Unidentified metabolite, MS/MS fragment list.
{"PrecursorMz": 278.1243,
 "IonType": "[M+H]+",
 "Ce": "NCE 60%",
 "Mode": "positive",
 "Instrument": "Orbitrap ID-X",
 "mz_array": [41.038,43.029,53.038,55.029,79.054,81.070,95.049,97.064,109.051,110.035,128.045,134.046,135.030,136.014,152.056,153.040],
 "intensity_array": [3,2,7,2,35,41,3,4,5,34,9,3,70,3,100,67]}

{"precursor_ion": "C12H16N5O3+", "formula": "C12H15N5O3", "rdbe": "8", "class": "Nucleosides, nucleotides, and analogues / Nucleoside and nucleotide analogues", "smiles": "Nc1nc(=O)c2ncn(C3CC(O)C(CO)C3=C)c2[nH]1", "name": "Entecavir"}
